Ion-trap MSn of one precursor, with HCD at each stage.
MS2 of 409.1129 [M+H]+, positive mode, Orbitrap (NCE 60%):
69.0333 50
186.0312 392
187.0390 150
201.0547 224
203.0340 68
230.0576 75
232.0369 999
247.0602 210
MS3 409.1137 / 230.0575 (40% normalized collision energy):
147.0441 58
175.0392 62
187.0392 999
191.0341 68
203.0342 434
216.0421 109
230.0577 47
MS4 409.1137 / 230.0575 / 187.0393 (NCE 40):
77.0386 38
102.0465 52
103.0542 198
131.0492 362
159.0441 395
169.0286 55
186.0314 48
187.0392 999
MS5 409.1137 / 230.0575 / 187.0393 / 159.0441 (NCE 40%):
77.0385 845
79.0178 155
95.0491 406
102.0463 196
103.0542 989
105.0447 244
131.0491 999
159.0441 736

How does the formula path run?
C19H21O10+, minus C6H11O6 gives C13H10O4+, minus C2H3O gives C11H7O3+, minus CO gives C10H7O2+
- Formula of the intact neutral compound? C19H20O10
- Can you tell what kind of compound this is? Benzopyrans / 1-benzopyrans
- Proposed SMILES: COc1c2ccoc2cc2oc(COC3OC(CO)C(O)C(O)C3O)cc(=O)c12
- What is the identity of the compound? Khelloside
